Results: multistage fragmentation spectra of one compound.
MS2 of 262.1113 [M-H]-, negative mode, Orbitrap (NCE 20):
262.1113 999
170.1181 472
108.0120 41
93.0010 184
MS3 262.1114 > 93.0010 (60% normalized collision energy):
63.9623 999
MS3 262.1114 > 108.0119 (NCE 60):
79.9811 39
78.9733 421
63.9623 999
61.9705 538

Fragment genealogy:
C11H20NO4S- -(C9H15NO2)-> C2H5O2S-
C11H20NO4S- -(C9H14O2)-> C2H6NO2S-
{"formula": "C11H21NO4S", "smiles": "CCS(=O)(=O)NC(CC1CCCCC1)C(=O)O"}
